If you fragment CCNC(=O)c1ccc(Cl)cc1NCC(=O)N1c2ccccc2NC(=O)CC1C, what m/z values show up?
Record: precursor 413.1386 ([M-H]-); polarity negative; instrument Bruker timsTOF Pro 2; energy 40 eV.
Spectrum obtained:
> 30 %: 175.087 [C10H11N2O-] 197.048 [C9H10ClN2O-] 327.104 [C17H16ClN4O-]. 5–30 %: 157.074 182.036 209.051 [C10H10ClN2O-] 328.099 330.102 [C17H17ClN3O2-].
CCS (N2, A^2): 196.1
